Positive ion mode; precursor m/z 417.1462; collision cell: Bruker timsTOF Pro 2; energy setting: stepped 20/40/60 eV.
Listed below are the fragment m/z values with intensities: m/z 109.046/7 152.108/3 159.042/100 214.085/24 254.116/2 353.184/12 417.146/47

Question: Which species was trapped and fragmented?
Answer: [M+H]+
Question: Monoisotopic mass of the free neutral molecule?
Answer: 416.1381
Question: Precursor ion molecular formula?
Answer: C19H24F3N2O3S+
Question: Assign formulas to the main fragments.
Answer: 159.042 C8H6F3+
Question: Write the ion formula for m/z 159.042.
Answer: C8H6F3+
Question: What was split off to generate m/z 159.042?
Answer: C11H18N2O3S
Question: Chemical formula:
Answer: C19H23F3N2O3S
Question: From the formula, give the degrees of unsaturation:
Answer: 8
Question: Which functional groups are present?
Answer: lactam, sulfonamide, benzene ring, piperidine, trifluoromethyl
Question: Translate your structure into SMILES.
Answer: c1ccc(C(F)(F)F)cc1CS(=O)(=O)N1CCC2C(CCC(=O)N2C2CC2)C1
